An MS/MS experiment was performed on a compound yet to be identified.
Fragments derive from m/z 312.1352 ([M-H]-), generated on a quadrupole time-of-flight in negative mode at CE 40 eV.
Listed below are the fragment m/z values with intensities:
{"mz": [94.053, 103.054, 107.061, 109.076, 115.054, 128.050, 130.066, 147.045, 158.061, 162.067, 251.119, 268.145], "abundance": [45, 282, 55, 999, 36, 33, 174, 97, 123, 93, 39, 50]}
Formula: C17H19N3O3
Groups: carboxylic acid; amide; benzene ring; pyrazole
Smiles: Cc1nn(C)c(C)c1C(=O)N1CCc2cccc(C(=O)O)c2C1
